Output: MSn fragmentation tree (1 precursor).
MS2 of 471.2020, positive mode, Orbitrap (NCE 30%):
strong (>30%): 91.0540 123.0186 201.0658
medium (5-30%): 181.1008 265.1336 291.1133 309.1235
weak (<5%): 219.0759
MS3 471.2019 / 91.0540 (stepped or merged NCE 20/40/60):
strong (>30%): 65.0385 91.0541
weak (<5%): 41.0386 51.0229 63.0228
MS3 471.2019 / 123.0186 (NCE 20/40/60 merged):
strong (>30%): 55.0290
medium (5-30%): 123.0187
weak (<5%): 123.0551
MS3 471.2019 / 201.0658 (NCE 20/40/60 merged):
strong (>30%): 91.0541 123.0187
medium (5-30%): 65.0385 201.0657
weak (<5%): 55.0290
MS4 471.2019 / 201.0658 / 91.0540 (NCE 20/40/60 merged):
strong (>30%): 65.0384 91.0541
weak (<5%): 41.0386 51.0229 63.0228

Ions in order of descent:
C27H27N4O4+, minus C20H20N4O4 gives C7H7+
C27H27N4O4+, minus C16H18N2O2 gives C11H9N2O2+, minus C4H2N2O2 gives C7H7+
adduct: [M+H]+
formula: C27H26N4O4
smiles: COc1ccc(NC(C)=O)cc1NC(=O)c1cn(Cc2ccccc2)nc1OCc1ccccc1
